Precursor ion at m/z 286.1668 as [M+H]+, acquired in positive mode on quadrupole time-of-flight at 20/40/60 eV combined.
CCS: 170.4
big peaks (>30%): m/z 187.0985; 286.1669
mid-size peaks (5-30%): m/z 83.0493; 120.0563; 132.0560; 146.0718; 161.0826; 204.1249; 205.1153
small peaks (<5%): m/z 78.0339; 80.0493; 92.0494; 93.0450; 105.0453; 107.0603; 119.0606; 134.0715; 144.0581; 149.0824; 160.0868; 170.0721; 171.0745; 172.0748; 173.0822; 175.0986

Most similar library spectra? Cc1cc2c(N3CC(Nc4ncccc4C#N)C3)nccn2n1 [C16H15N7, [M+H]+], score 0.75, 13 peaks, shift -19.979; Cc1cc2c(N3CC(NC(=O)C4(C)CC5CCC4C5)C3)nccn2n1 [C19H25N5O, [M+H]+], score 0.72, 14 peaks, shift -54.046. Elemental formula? C15H19N5O. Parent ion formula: C15H20N5O+. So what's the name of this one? 2-methyl-N-(1-{2-methylpyrazolo[1,5-a]pyrazin-4-yl}azetidin-3-yl)cyclopropane-1-carboxamide. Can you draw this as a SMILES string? Cc1cc2c(N3CC(NC(=O)C4CC4C)C3)nccn2n1.
